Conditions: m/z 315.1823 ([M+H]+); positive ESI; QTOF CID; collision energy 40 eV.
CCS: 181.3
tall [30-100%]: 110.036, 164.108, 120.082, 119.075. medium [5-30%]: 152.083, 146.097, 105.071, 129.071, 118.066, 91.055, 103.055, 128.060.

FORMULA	C17H22N4O2
FRAGMENTS	164.108 C10H14NO+; 152.083 C7H10N3O+; 120.082 C8H10N+; 119.075 C8H9N+; 110.036 C4H4N3O+
GROUPS	urea; benzene ring; morpholine; pyrazole
SMILES	CC(C)n1ccc(NC(=O)N2CCOC(c3ccccc3)C2)n1
